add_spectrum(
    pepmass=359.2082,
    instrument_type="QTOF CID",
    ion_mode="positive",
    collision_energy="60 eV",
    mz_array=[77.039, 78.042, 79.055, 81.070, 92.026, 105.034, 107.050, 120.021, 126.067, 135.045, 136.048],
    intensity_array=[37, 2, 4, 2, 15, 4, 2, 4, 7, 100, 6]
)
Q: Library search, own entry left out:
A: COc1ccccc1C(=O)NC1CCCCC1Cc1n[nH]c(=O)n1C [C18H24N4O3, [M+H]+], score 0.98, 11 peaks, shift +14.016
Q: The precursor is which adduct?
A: [M+H]+
Q: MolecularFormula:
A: C19H26N4O3
Q: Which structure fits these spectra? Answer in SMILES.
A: COc1ccccc1C(=O)NC1CCCCC1Cc1nn(C)c(=O)n1C
Q: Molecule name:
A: N-[(1R,2R)-2-[(1,4-dimethyl-5-oxo-4,5-dihydro-1H-1,2,4-triazol-3-yl)methyl]cyclohexyl]-2-methoxybenzamide
